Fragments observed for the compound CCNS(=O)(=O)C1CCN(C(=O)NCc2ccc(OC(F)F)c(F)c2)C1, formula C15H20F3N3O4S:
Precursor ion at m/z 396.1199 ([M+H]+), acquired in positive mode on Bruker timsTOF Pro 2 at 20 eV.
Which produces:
{pic 175.0372 intensité 100 <C8H6F3O+>, pic 179.0855 intensité 57, pic 396.1207 intensité 48 <C15H21F3N3O4S+>, pic 205.0650 intensité 37, pic 351.0626 intensité 21 <C13H14F3N2O4S+>, pic 141.1026 intensité 13, pic 177.0704 intensité 9, pic 287.1010 intensité 9 <C13H14F3N2O2+>, pic 353.1167 intensité 8, pic 70.0654 intensité 6 <C4H8N+>, pic 125.0399 intensité 4 <C7H6FO+>, pic 181.0819 intensité 3}
CCS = 187.2
